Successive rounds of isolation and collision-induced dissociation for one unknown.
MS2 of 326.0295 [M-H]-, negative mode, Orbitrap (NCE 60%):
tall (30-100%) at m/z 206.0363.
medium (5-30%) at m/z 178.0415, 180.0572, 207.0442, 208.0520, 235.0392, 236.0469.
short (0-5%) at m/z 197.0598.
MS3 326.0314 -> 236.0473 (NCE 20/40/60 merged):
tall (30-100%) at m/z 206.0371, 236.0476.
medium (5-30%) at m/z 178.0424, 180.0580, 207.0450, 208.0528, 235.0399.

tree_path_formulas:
C16H8NO7- -(CNO4)-> C15H8O3-
FORMULA: C16H9NO7
CLASS: Benzenoids > Phenanthrenes and derivatives
SMILES: O=C(O)c1cc2c(c3c1c([N+](=O)[O-])cc1ccc(O)cc13)OCO2
NAME: Aristolochic acid C
MAIN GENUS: Aristolochia
